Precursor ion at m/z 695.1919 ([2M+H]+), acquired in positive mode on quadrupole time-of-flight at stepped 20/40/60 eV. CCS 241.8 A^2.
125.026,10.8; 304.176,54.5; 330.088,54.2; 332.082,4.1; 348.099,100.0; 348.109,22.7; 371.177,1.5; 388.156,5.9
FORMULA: C16H14FN3O5
NAME: 5-({[2-fluoro-5-(2-oxoimidazolidin-1-yl)phenyl]formamido}methyl)furan-2-carboxylic acid
SMILES: c1cc(CNC(=O)c2cc(N3CCNC3=O)ccc2F)oc1C(=O)O
